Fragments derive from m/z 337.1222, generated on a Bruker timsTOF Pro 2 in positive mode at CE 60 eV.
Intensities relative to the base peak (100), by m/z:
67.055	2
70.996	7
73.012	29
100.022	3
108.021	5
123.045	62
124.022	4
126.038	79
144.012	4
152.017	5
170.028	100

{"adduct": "[M+H]+", "candidate_formulas": "C16H20N2O4S (+1.6 ppm), C18H22Cl2N2 (-3.2 ppm), C19H16F4O (+3.6 ppm), C16H23ClF2OS (+6.9 ppm), C16H21ClN4S (-7.8 ppm); 77 CHNOPSFCl formulas within 10 ppm", "formula": "C16H20N2O4S", "precursor_ion": "C16H21N2O4S+", "fragments": "170.028 C7H8NO2S+, 152.017 C7H6NOS+, 126.038 C6H8NS+, 123.045 C7H7O2+, 108.021 C6H4O2+", "smiles": "CCOC(=O)c1sc(C(C)NC(=O)c2ccc(CC)o2)nc1C"}
